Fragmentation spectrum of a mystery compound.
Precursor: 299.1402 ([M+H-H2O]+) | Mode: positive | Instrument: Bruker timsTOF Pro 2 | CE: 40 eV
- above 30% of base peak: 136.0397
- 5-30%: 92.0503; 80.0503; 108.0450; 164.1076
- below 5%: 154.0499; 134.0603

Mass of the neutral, [M+H-H2O]+ basis: 299.1402 + 17.0033 = 316.1435 Da
Only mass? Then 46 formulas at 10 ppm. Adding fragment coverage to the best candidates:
C14H21FN2O5 +0.1 ppm, 100%
C10H20N8O2S +1.6 ppm, 100%
C17H20N2O4 +3.7 ppm, 100%
C12H21ClN6O2 +6.4 ppm, 100%
C14H24N2O4S -6.9 ppm, 100%
Rather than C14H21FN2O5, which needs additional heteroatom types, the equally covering C17H20N2O4 is selected (+3.7 ppm, RDBE 9).
Identify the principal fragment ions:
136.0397 C7H6NO2+, loss of C10H13NO
108.0450 C6H6NO+, loss of C11H13NO2
92.0503 C6H6N+, loss of C11H13NO3
80.0503 C5H6N+, loss of C12H13NO3
Substructures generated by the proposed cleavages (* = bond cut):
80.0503 *c1cncc(*)c1
It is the C17H20N2O4 compound drawn as CC(C)Oc1cncc(C(=O)N2CCOC(c3ccco3)C2)c1.
